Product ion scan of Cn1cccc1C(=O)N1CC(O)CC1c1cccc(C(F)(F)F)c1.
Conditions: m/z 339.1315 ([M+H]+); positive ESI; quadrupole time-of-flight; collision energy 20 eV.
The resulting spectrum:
**small (0-5%)** 167.0821; 174.0689; 177.0511; 238.0674
**medium (5-30%)** 86.0239; 173.0579; 197.0577; 214.0845; 258.0741
**large (30-100%)** 108.0448; 339.1323
CCS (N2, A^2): 172.0
